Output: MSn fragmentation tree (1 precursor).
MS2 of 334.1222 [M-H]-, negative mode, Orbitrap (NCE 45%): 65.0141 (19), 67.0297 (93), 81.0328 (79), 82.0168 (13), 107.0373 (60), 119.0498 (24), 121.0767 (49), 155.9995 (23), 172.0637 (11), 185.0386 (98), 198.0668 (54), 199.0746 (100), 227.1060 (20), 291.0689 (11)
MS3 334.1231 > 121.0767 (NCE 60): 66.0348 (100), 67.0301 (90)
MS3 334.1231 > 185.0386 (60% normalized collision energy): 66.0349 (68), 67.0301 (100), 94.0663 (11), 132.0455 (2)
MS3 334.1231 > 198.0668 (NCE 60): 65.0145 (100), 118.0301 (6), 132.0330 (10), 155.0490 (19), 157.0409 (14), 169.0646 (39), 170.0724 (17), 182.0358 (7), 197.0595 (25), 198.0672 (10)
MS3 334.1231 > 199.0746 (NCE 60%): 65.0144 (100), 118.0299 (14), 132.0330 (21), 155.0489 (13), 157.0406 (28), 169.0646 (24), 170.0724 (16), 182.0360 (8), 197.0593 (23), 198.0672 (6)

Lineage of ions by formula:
C16H20N3O3S- -(C9H11NO3S)-> C7H9N2-
C16H20N3O3S- -(C9H11NO)-> C7H9N2O2S-
formula	C16H21N3O3S
smiles	CC(C)Oc1ccccc1NS(=O)(=O)c1ccnn1C1CCC1
